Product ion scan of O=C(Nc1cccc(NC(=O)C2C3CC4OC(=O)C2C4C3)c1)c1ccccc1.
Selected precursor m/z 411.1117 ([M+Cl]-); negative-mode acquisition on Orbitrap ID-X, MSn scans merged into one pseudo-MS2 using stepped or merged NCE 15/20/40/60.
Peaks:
- s, 30-100%: 187.0511, 211.0875 [C13H11N2O-], 265.0980 [C16H13N2O2-], 375.1346 [C22H19N2O4-], 411.1118
- m, 5-30%: 119.0501 [C8H7O-], 120.0455 [C7H6NO-], 133.0407 [C7H5N2O-], 159.0563 [C9H7N2O-], 163.0399 [C9H7O3-], 309.0876
- w, 0-5%: 41.9984 [CNO-], 90.0349 [C6H4N-], 91.0301, 144.0455 [C9H6NO-], 170.0611, 237.0667 [C14H9N2O2-], 263.0821 [C16H11N2O2-]
